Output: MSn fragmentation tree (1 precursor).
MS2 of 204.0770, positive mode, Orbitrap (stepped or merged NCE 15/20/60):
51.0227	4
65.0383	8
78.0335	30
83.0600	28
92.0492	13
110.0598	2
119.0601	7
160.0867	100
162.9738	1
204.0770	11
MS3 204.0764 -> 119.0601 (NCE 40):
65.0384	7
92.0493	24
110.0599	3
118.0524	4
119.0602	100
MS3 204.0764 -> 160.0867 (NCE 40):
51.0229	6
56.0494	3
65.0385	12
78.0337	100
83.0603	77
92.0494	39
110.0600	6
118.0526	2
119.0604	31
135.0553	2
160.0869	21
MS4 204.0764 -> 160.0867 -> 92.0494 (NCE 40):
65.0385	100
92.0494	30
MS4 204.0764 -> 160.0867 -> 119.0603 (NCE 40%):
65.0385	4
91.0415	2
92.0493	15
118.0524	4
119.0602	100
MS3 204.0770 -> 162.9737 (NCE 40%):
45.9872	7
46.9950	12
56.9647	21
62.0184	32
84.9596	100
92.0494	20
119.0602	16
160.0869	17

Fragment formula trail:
C10H10N3O2+ -(CO2)-> C9H10N3+ -(C2H3N)-> C7H7N2+
{"adduct": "[M+H]+", "formula": "C10H9N3O2", "smiles": "Cc1nccn1-c1ccnc(C(=O)O)c1"}
